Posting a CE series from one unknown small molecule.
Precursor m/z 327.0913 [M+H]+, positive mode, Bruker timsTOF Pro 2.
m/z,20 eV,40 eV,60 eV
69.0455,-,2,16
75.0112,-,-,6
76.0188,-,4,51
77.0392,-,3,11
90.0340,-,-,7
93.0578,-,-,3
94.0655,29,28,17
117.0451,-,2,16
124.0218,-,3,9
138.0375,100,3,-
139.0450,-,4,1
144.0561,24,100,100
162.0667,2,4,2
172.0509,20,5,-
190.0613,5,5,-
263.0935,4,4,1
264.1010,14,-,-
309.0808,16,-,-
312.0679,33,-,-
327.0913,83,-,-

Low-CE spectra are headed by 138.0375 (C7H8NS+); high-CE spectra are headed by 144.0561 (C8H6N3+).
1. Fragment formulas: 312.0679 C15H12N4O2S+, 309.0808 C16H13N4OS+, 264.1010 C15H12N4O+, 172.0509 C9H6N3O+, 144.0561 C8H6N3+, 138.0375 C7H8NS+, 94.0655 C6H8N+, 77.0392 C6H5+
2. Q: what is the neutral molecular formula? C16H14N4O2S
3. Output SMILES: CS(=O)c1ccccc1NC(=O)c1cc(-n2cccn2)ccn1
